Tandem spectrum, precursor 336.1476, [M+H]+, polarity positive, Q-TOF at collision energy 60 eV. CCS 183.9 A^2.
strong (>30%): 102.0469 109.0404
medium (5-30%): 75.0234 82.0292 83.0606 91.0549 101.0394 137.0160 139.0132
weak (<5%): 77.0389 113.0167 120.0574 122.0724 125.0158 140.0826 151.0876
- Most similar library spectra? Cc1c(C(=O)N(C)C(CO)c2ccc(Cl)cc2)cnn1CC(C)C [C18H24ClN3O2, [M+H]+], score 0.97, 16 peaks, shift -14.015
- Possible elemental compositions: C17H22ClN3O2 (+0.8 ppm), C23H17N3 (-5.7 ppm), C8H23F2N7OS2 (+8.9 ppm); 47 CHNOPSFCl formulas within 10 ppm
- Anyone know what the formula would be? C17H22ClN3O2
- For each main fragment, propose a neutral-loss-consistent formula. 137.0160 C8H6Cl+; 109.0404 C5H5N2O+; 102.0469 C8H6+; 101.0394 C8H5+; 91.0549 C7H7+; 83.0606 C4H7N2+; 82.0292 C4H4NO+; 75.0234 C6H3+
- Are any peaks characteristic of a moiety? 125.0158 = chlorobenzyl, 91.0549 = benzyl/tropylium, 77.0389 = phenyl
- Inferred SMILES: Cc1nn(C(C)C)cc1C(=O)N(C)C(CO)c1ccc(Cl)cc1
